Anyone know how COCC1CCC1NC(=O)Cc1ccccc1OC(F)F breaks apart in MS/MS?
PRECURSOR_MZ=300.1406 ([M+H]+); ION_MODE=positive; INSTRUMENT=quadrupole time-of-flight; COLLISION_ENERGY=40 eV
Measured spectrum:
67.0549:24[C5H7+] 83.0296:39 84.0814:241[C5H10N+] 91.0549:80 107.0496:52[C7H7O+] 109.0454:999 135.0442:47[C8H7O2+] 157.0467:667[C8H7F2O+]
Ion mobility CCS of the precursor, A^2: 159.9
